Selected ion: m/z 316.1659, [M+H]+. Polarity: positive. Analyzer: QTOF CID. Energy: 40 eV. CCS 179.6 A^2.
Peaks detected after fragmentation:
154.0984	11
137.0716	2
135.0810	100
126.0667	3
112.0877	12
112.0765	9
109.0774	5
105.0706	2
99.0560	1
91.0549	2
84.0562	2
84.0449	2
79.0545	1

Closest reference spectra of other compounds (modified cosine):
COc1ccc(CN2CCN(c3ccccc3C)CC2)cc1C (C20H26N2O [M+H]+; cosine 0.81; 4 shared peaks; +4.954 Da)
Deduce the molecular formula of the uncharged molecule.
C17H21N3O3
Elemental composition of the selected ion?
C17H22N3O3+
Identify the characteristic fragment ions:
91.0549 = benzyl/tropylium
Assigned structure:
CCN1CC(c2noc(Cc3ccc(OC)cc3C)n2)CC1=O
